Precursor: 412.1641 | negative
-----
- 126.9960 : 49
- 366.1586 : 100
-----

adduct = [M+HCOO]-
neutral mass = 367.1663
formula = C18H26ClN3O3
fragments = 366.1586 C18H25ClN3O3-; 126.9960 C6H4ClO-
neutral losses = CH2O2 (formic acid from the adduct) to 366.1586
smiles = O=C(NC1CCN(CCOc2ccc(Cl)cc2)CC1)C1CC(O)CN1
instrument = Bruker timsTOF Pro 2
collision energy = stepped 20/40/60 eV
ccs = 200.8
